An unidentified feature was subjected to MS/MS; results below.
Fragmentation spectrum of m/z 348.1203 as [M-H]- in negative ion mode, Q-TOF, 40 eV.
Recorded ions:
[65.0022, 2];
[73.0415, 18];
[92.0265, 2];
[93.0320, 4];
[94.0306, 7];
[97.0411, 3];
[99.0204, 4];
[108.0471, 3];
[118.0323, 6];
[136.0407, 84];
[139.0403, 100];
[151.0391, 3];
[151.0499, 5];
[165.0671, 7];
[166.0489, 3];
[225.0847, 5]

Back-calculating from [M-H]-, 348.1203 + 1.0073 yields a neutral mass of 349.1276 Da.
Candidate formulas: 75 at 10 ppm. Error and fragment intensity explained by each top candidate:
C12H15F4N7O +0.4 ppm, 98%
C16H19N3O6 +0.5 ppm, 99%
C13H20FN3O7 -2.7 ppm, 99%
C11H20ClN7O4 +3.0 ppm, 99%
C10H20N7O5P +3.5 ppm, 99%
Rather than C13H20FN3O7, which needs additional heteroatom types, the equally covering C16H19N3O6 is selected (+0.5 ppm, RDBE 9).
Fragment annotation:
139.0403 C7H7O3-, loss of C9H11N3O3
136.0407 C7H6NO2-, loss of C9H12N2O4
118.0323 C7H4NO-, loss of C9H14N2O5
94.0306 C5H4NO-, loss of C11H14N2O5
73.0415 C2H5N2O-, loss of C14H13NO5
Q: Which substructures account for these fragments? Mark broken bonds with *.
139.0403 *c1cc(C(=O)OC)c(C)o1
94.0306 *NCc1ccco1
What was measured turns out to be O=C(NCC(=O)NCc1cc(C(=O)OC)c(C)o1)NCc1ccco1, i.e. C16H19N3O6.
Other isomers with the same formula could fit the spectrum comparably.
